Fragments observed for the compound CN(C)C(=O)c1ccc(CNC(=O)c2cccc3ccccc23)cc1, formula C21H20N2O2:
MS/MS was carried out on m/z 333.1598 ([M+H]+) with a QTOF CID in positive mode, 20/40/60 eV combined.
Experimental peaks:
90.0465, 191 C7H6+
105.0702, 243
118.0418, 200 C8H6O+
127.0547, 191 C10H7+
134.0971, 1000 C9H12N+
155.0497, 216 C11H7O+
162.0920, 745 C10H12NO+
333.1605, 848 C21H21N2O2+
CCS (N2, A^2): 189.8
